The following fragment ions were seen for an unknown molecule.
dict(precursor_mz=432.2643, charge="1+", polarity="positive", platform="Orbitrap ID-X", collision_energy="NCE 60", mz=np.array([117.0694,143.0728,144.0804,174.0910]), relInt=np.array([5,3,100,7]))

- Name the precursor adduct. [M+H]+
- Neutral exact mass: 431.2573
- Formula, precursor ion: C27H34N3O2+
- Determine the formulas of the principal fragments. 174.0910 C11H12NO+, 144.0804 C10H10N+, 117.0694 C9H9+
- Ion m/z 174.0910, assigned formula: C11H12NO+
- Neutral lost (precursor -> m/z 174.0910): C16H22N2O
- What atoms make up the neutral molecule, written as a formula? C27H33N3O2
- Calc. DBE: 13
- Functional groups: amide, lactam, benzene ring, indole
- 2D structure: C(=O)(NCCC(C)C)C1(C)CCc2ccccc2C(=O)N1CCc1c[nH]c2ccccc12
